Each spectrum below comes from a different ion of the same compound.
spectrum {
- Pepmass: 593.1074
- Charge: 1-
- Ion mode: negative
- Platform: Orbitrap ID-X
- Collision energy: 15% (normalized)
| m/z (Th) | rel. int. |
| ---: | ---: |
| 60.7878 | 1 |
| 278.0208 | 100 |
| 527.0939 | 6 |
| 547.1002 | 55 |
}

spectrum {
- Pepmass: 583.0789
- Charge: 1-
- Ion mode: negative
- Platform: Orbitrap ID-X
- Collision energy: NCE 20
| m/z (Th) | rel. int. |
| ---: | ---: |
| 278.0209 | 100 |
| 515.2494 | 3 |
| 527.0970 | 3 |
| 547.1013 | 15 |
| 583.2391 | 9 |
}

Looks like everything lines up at 548.1092 from 593.1074 as [M+HCOO]-; 548.1095 from 583.0789 as [M+Cl]- neutral.
{"formula": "C23H16F8N4O3", "fragments": "from the [M+Cl]- precursor, 547.1013 C23H15F8N4O3-, 527.0970 C23H14F7N4O3-", "name": "APS6-45", "smiles": "FC(F)(F)C(F)(c1ccc(F)c(NC(=O)Nc2ccc(Oc3ccnc(C(=O)NC)c3)cc2)c1)C(F)(F)F"}
